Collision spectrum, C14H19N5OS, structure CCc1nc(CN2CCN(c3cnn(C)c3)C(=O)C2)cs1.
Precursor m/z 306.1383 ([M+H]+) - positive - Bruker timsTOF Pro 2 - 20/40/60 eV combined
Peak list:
(70.997 : 13)
(110.073 : 6) "C5H8N3+"
(114.038 : 4) "C5H8NS+"
(124.088 : 6) "C6H10N3+"
(126.038 : 100) "C6H8NS+"
(128.054 : 3) "C6H10NS+"
(136.088 : 3) "C7H10N3+"
(138.103 : 12) "C7H12N3+"
(141.050 : 6) "C6H9N2S+"
(151.099 : 4) "C7H11N4+"
(152.106 : 8)
(155.065 : 4) "C7H11N2S+"
(165.114 : 12) "C8H13N4+"
(169.080 : 7) "C8H13N2S+"
(180.101 : 12) "C8H12N4O+"
(235.102 : 17)
(261.118 : 15) "C13H17N4S+"
(278.144 : 63) "C13H20N5S+"
(288.128 : 5) "C14H18N5S+"
(306.139 : 58) "C14H20N5OS+"
CCS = 173.9
